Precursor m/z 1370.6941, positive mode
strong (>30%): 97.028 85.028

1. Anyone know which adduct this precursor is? [M+NH4]+
2. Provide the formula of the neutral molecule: C64H104O30
3. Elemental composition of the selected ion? C64H108NO30+
4. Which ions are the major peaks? 97.028 C5H5O2+, 85.028 C4H5O2+
5. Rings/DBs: 13
6. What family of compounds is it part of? Terpene glycosides
7. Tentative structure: CC1OC(OC2CCC3(C)C(CCC4(C)C3CC=C3C5CC(C)(C)CCC5(C(=O)OC5OC(CO)C(OC6OCC(OC7OCC(O)C(O)C7O)C(O)C6O)C(O)C5O)CCC34C)C2(C)C)C(O)C(O)C1OC1OC(CO)C(O)C(OC2OC(CO)C(O)C(O)C2O)C1O
8. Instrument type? Orbitrap ID-X
9. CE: NCE 60%
